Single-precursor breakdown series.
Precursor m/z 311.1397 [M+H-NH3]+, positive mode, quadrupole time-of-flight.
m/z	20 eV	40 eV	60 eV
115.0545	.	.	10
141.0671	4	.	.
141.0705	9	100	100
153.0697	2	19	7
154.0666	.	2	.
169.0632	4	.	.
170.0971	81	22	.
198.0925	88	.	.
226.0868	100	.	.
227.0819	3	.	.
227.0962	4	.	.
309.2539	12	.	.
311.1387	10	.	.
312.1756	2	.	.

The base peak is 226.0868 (C14H12NO2+) when the collision energy is low and 141.0705 (C11H9+) when it is high.
Fragment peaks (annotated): 226.0868 C14H12NO2+, 198.0925 C13H12NO+, 170.0971 C12H12N+, 153.0697 C12H9+, 141.0705 C11H9+. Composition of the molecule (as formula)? C18H21N3O3. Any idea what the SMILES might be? CCN(CC(N)=O)C(=O)CNC(=O)Cc1cccc2ccccc12.
